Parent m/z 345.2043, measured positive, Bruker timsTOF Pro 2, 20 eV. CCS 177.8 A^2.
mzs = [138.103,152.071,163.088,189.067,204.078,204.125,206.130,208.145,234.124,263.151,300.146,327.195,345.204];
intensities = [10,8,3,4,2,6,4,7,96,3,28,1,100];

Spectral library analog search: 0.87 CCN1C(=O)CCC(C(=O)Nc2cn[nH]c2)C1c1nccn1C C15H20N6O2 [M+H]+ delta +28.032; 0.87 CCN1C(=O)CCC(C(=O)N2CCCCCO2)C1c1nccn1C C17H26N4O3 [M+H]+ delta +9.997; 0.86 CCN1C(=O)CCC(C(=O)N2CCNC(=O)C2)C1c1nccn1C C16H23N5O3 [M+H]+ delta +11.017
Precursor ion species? [M+H]+
Which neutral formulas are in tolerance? C16H28F4O3 (-1.3 ppm), C17H24N6O2 (+2.8 ppm), C12H24F4N6O (+6.5 ppm), C14H28N6O2S (-7.0 ppm); 38 CHNOPSFCl formulas within 10 ppm
Determine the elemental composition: C17H24N6O2
Detected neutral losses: C2H7N (dimethylamine or ethylamine) to 300.146
What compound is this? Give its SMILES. CCN1C(=O)CCC(C(=O)N(C)Cc2cc[nH]n2)C1c1nccn1C
